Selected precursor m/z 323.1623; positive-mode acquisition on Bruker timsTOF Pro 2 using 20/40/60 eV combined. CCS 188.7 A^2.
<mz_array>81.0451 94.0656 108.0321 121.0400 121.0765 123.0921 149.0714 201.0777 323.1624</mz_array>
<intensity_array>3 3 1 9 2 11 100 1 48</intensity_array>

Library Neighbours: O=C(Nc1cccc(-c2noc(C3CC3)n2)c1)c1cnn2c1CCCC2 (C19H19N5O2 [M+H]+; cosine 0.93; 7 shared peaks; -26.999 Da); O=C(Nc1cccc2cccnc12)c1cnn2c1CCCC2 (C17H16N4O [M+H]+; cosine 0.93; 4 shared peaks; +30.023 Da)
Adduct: [M+H]+
Formula: C17H18N6O
Fragments: 149.0714 C8H9N2O+, 123.0921 C7H11N2+, 121.0400 C6H5N2O+, 94.0656 C6H8N+
Smiles: Cn1cnc(-c2cccc(NC(=O)c3cnn4c3CCCC4)c2)n1
